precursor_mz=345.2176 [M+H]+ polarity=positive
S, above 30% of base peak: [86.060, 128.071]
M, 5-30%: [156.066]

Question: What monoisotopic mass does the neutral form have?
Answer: 344.2100
Question: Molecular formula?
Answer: C20H28N2O3
Question: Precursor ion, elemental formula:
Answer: C20H29N2O3+
Question: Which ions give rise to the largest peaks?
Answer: 156.066 C7H10NO3+; 128.071 C6H10NO2+; 86.060 C4H8NO+
Question: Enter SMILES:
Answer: CC(=O)N1CCOCC1C(=O)NCC1(Cc2ccccc2)CCCC1
Question: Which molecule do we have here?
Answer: 4-acetyl-N-[(1-benzylcyclopentyl)methyl]morpholine-3-carboxamide
Question: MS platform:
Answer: Bruker timsTOF Pro 2
Question: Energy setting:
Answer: 40 eV
Question: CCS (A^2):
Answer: 177.5
